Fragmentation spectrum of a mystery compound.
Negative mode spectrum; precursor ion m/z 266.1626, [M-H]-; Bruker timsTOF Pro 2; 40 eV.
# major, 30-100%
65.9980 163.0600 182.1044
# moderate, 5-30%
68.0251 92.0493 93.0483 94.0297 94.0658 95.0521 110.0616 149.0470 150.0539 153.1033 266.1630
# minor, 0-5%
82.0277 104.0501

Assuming [M-H]-, what neutral mass results? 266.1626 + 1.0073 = 267.1699 Da.
Only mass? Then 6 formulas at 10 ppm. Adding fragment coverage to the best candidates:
C12H21N5O2 +1.3 ppm, 79%
C9H22FN5O3 -3.0 ppm, 11%
C7H22ClN9 +4.5 ppm, 26%
C10H26N3O3P -4.9 ppm, 11%
C11H25NO6 +6.3 ppm, 47%
Flag: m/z 153.1033 has no C11H25NO6-derived formula; C12H21N5O2 gives C8H13N2O-.
C12H21N5O2 was retained as the molecular formula: +1.3 ppm, RDBE 5, best fragment agreement.
Peak-by-peak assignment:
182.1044 C7H12N5O-, loss of C5H8O
110.0616 C6H8NO-, loss of C6H12N4O
95.0521 C6H7O-, loss of C6H13N5O
94.0658 C6H8N-, loss of C6H12N4O2
68.0251 C2H2N3-, loss of C10H18N2O2
The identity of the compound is CN(C)CCN(CC1CCCO1)C(=O)c1c[nH]nn1, formula C12H21N5O2.
